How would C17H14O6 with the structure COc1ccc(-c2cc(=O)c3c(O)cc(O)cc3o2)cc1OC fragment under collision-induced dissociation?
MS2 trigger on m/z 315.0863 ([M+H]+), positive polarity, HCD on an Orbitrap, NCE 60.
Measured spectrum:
mz,intensity
153.018,7
242.058,20
253.050,5
254.058,20
269.045,4
270.053,7
271.061,39
297.040,5
299.055,100
